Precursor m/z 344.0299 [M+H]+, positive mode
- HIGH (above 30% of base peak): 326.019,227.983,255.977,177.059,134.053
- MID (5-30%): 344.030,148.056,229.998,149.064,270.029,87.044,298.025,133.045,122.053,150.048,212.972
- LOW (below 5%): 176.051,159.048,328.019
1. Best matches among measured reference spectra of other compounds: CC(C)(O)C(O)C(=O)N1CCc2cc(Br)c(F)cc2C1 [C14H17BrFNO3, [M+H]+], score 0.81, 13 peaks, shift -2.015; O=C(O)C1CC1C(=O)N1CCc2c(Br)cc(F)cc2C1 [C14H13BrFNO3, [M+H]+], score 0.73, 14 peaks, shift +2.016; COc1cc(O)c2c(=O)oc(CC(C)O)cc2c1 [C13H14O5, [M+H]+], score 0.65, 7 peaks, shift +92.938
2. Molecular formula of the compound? C14H15BrFNO3
3. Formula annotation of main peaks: 326.019 C14H14BrFNO2+; 255.977 C10H8BrFNO+; 227.983 C9H8BrFN+; 177.059 C10H8FNO+; 134.053 C9H7F+
4. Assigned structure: OC(=O)C(C)(C)C(=O)N1CCc2cc(F)cc(Br)c2C1
5. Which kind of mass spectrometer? Bruker timsTOF Pro 2
6. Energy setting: stepped 20/40/60 eV
7. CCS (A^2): 162.1
